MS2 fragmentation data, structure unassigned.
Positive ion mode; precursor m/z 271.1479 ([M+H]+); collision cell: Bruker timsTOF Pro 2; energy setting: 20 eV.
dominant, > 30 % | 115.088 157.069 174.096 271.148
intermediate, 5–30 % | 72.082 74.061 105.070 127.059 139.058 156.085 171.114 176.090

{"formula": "C13H22N2O2S", "smiles": "C12(CCSC1)CC(NC(=O)NCC1CC1)CCO2"}
